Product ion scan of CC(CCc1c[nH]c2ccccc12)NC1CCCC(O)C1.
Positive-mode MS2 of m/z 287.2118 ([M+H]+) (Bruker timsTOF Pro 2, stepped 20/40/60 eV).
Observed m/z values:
No.	peak_mz	height (%)
1	77.039	4
2	81.070	3
3	103.054	6
4	130.065	100
5	172.112	6
6	287.212	46
Ion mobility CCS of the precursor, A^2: 166.4
